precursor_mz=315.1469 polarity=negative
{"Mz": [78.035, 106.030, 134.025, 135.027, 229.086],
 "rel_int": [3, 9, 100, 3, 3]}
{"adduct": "[M-H]-", "neutral_mass": "316.1535", "formula": "C16H20N4O3", "smiles": "CN(C)C(=O)COc1ccc(NC(=O)CCn2cccn2)cc1", "name": "N-{4-[(dimethylcarbamoyl)methoxy]phenyl}-3-(1H-pyrazol-1-yl)propanamide", "instrument": "Bruker timsTOF Pro 2", "collision_energy": "40 eV", "ccs": "185.2"}
